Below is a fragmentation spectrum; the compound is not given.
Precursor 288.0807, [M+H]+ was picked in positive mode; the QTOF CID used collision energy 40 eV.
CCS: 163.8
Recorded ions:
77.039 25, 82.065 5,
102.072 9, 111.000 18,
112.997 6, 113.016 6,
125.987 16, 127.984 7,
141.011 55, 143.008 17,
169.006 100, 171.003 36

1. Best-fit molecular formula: C13H15ClFNO3
2. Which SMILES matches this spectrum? COc1cc(C(=O)N2CC(F)CC2CO)ccc1Cl
